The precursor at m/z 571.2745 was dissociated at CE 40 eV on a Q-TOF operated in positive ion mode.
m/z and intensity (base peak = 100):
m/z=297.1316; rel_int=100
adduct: [2M+Na]+
formula: C14H18N4O2
fragments: 297.1316 C14H18N4NaO2+
